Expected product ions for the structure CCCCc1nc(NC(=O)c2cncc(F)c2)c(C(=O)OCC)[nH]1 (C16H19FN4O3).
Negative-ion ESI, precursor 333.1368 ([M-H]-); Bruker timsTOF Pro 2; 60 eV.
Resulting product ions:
strong (>30%): 121.0202 [C6H2FN2-] 150.0232 164.0266 215.0380 [C10H4FN4O-] 244.0409 257.0485 [C12H6FN4O2-]
medium (5-30%): 65.0157 92.0264 96.0257 [C5H3FN-] 174.0237 201.0346 287.0961 [C14H12FN4O2-]
weak (<5%): 135.0385 136.0194 202.0283 258.0560
CCS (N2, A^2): 184.5
